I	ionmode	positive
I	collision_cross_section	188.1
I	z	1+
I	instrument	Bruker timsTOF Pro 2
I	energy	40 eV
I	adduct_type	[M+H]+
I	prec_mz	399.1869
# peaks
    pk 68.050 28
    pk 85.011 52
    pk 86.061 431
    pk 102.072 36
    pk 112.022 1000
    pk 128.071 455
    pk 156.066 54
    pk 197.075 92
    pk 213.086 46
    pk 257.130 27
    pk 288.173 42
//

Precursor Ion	C18H28FN4O3S+
Formula	C18H27FN4O3S
Smiles	O=C(C)N1CC(O)CC1C(=O)N(C)CC1CC(F)CN1Cc1scnc1C
